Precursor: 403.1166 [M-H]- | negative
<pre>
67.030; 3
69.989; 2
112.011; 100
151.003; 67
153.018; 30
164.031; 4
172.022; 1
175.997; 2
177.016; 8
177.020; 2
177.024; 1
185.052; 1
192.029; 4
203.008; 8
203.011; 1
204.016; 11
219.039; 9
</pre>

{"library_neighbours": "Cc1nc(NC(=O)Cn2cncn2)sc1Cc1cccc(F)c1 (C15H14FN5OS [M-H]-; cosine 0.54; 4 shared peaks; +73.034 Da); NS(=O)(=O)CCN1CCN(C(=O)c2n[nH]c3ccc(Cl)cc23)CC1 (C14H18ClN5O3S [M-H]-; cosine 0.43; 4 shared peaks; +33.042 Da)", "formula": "C18H18F2N6OS", "precursor_ion": "C18H17F2N6OS-", "rdbe": "12", "groups": "urea; benzene ring; thiazole; aryl fluoride", "smiles": "Cc1nc(NC(=O)NCc2nnc3n2CCC3)sc1Cc1ccc(F)cc1F", "instrument": "Bruker timsTOF Pro 2", "collision_energy": "60 eV", "ccs": "199.3"}
